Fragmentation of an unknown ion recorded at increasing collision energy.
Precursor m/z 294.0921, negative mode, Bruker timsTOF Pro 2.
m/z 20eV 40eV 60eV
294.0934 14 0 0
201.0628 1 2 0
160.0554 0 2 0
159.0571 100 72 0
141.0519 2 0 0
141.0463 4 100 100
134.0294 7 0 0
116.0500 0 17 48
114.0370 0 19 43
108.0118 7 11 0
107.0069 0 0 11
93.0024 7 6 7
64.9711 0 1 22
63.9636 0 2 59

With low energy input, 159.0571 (C9H7N2O-) is the prominent product ion; with high energy input, 141.0463 (C9H5N2-) is.
Anyone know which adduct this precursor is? [M-H]-
Exercise: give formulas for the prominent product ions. 159.0571 C9H7N2O-; 141.0463 C9H5N2-; 116.0500 C8H6N-; 108.0118 C2H6NO2S-; 64.9711 HO2S-; 63.9636 O2S-
Which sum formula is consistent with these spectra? C13H17N3O3S
Structure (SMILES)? CCNS(=O)(=O)CCNC(=O)c1cccc2cc[nH]c12
